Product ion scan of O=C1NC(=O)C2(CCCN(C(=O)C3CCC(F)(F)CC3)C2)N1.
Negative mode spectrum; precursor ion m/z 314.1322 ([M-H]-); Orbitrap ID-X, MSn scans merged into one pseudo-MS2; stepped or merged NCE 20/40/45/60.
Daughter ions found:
41.9982 372
99.0200 32
168.0776 477
314.1321 999
